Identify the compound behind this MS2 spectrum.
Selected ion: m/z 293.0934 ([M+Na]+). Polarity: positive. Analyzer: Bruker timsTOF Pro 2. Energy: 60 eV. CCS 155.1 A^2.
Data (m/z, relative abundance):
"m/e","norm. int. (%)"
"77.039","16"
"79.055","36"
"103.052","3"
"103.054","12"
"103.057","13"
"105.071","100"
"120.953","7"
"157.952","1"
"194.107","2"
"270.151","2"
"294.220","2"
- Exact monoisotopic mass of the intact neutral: 270.1038
- What's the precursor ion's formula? C12H18N2NaO3S+
- Major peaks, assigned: 105.071 C8H9+, 103.054 C8H7+, 79.055 C6H7+, 77.039 C6H5+
- Fragment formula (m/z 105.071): C8H9+
- Composition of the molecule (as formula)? C12H18N2O3S
- What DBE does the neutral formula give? 5
- Compound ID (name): 3-(2-methanesulfonylethyl)-1-(2-phenylethyl)urea
- Which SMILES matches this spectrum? CS(=O)(=O)CCNC(=O)NCCc1ccccc1
